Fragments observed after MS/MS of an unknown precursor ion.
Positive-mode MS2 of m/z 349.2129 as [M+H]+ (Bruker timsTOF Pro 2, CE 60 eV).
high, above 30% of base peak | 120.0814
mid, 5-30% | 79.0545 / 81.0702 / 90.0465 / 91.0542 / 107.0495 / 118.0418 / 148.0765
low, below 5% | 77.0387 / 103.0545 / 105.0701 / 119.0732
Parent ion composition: C19H29N2O4+
Notable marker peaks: 91.0542 = benzyl/tropylium, 77.0387 = phenyl
Anyone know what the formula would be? C19H28N2O4
Substructures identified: amide, benzene ring
What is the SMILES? CNC(=O)c1ccc(CN(C)C(=O)C(C)OCC2CCCCO2)cc1
